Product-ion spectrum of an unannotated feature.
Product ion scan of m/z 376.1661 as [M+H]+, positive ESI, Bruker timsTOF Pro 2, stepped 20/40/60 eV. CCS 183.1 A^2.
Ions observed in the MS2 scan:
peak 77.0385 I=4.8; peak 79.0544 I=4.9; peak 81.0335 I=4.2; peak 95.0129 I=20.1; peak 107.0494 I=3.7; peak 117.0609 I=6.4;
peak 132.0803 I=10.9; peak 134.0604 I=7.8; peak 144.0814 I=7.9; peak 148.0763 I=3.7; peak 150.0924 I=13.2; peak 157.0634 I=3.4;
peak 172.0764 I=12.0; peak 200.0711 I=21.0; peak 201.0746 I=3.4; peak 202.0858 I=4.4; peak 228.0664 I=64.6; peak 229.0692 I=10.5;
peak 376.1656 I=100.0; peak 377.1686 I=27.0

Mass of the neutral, [M+H]+ basis: 376.1661 - 1.0073 = 375.1588 Da
Within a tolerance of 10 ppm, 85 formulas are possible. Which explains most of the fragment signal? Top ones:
C15H21N9OS -0.4 ppm, 80%
C22H21N3O3 +1.4 ppm, 80%
C19H22FN3O4 -1.6 ppm, 81%
Result: C22H21N3O3 (+1.4 ppm, RDBE 14). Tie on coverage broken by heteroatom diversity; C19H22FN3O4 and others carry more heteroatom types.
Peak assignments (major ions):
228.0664 C13H10NO3+, loss of C9H12N2
200.0711 C12H10NO2+, loss of C10H12N2O
172.0764 C11H10NO+, loss of C11H12N2O2
144.0814 C10H10N+, loss of C12H12N2O3
134.0604 C8H8NO+, loss of C14H14N2O2
132.0803 C9H10N+, loss of C13H12N2O3
95.0129 C5H3O2+, loss of C17H19N3O
Possible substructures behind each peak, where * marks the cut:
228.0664 *C(=O)c1ccc(C)c(NC(=O)c2ccco2)c1
200.0711 *c1ccc(C)c(NC(=O)c2ccco2)c1
132.0803 *c1cccc2c1CCN2C
95.0129 *C(=O)c1ccco1
The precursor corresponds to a C22H21N3O3 species with structure Cc1ccc(C(=O)Nc2cccc3c2CCN3C)cc1NC(=O)c1ccco1.
